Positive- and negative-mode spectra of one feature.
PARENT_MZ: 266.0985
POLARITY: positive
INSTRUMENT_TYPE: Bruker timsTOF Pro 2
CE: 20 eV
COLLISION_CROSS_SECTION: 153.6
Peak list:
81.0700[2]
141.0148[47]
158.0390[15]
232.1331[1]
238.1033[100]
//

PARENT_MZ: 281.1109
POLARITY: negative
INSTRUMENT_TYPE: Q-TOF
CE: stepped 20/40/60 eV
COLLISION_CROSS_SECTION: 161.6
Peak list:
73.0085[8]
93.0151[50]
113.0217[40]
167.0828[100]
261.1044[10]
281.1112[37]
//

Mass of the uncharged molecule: 282.1178 from 266.0985 as [M+H-NH3]+; 282.1182 from 281.1109 as [M-H]-.
formula	C14H16F2N2O2
fragments	from the [M+H-NH3]+ precursor, 238.1033 C13H14F2NO+; 141.0148 C7H3F2O+
smiles	NC(=O)C1(NC(=O)c2cc(F)ccc2F)CCCCC1
